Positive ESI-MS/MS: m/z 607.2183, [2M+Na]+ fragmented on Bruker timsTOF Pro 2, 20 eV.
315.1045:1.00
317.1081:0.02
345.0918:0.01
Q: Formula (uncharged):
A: C11H15F3N4O2
